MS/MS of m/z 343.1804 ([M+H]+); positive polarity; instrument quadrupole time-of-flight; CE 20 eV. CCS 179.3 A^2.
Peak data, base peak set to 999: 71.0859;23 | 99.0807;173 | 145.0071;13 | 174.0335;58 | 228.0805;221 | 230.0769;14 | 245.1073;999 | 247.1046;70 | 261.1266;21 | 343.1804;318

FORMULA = C15H26N4O3S
GROUPS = amide; sulfonamide; piperidine; pyrazole
SMILES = N(C(=O)CC(C)(C)C)C1CCN(S(=O)(=O)c2cnn(C)c2)CC1
NAME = 3,3-dimethyl-N-{1-[(1-methyl-1H-pyrazol-4-yl)sulfonyl]piperidin-4-yl}butanamide
